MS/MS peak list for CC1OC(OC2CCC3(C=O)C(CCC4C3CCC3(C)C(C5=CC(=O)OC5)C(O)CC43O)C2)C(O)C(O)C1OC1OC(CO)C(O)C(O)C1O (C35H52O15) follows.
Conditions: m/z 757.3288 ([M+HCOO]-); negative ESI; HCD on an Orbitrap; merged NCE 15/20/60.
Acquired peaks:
INTENSE, above 30% of base peak: 59.013 71.013 73.029 85.029 101.024. MODERATE, 5-30%: 57.034 69.034 83.013 89.024 95.013 99.008 113.024 122.037 123.045 263.164 367.189 675.300 693.311 711.322. FAINT, below 5%: 55.018.
